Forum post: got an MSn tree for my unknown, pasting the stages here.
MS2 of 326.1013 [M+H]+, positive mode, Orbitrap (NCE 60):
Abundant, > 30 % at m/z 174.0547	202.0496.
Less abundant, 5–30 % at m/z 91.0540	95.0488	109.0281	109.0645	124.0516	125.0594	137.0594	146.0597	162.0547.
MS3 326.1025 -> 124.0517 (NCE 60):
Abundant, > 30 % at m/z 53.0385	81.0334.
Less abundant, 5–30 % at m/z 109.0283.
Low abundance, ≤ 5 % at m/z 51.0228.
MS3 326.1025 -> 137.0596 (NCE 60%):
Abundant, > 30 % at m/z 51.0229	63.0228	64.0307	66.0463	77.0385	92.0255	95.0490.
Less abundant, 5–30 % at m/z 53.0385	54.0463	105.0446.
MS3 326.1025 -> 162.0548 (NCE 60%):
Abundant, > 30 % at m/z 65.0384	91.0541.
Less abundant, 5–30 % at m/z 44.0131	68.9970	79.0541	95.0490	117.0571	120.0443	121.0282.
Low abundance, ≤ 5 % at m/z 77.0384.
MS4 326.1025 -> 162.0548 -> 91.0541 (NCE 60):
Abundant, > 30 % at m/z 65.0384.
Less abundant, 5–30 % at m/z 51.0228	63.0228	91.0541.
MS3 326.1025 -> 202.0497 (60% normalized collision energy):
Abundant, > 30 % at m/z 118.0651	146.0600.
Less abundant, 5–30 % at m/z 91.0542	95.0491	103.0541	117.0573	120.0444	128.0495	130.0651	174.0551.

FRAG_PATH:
C18H16NO5+ -(C11H8NO3)-> C7H8O2+
C18H16NO5+ -(C10H7NO3)-> C8H9O2+
C18H16NO5+ -(C9H8O3)-> C9H8NO2+ -(C2HNO2)-> C7H7+
C18H16NO5+ -(C7H8O2)-> C11H8NO3+
Formula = C18H15NO5
Smiles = COc1ccc(OCC(=O)Nc2cc(=O)oc3ccccc23)cc1
Name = 2-(4-methoxyphenoxy)-N-(2-oxo-2H-chromen-4-yl)acetamide
